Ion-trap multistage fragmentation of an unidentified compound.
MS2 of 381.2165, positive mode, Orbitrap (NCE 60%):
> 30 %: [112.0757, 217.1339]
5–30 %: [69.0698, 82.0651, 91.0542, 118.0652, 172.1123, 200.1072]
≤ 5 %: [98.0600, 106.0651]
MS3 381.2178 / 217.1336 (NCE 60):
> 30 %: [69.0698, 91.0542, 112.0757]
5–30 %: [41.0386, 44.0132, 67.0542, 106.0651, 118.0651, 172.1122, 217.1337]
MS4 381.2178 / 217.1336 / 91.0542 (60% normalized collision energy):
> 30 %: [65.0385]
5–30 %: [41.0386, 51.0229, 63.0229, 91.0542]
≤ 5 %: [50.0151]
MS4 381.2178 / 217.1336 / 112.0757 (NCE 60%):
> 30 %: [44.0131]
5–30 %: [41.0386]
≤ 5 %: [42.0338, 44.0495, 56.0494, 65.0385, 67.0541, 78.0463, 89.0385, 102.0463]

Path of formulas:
C23H29N2O3+, minus C10H12O2 gives C13H17N2O+, minus C6H10N2O gives C7H7+
C23H29N2O3+, minus C10H12O2 gives C13H17N2O+, minus C7H7N gives C6H10NO+
1. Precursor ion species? [M+H]+
2. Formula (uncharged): C23H28N2O3
3. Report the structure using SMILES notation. CC(C)c1cccc(OC(C(=O)N2CCC(C(N)=O)CC2)c2ccccc2)c1
